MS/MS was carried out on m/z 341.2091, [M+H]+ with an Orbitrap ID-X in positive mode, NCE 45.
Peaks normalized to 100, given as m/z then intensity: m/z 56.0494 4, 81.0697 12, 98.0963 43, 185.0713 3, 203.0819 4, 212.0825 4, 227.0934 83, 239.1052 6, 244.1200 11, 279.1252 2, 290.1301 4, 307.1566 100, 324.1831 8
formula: C18H24N6O
class: Pyrimidines and pyrimidine derivatives
smiles: Cc1cccc(Nc2nc(NC3CCCCC3N)ncc2C(N)=O)c1
